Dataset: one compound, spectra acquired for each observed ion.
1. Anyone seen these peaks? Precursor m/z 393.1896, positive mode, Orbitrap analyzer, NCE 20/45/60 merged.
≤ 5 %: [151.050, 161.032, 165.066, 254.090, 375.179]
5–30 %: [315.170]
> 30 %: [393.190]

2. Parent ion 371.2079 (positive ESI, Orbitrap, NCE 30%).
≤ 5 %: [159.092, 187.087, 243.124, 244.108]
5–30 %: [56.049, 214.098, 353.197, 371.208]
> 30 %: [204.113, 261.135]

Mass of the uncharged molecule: 370.2004 from 393.1896 as [M+Na]+; 370.2006 from 371.2079 as [M+H]+.
1. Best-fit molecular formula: C20H26N4O3
2. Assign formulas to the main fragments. from the [M+H]+ precursor, 353.197 C20H25N4O2+; 261.135 C13H17N4O2+; 214.098 C12H12N3O+; 204.113 C11H14N3O+; 56.049 C3H6N+
3. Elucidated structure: Cc1c(NC(=O)CNC(=O)C2CCCCC2)c(=O)n(-c2ccccc2)n1C
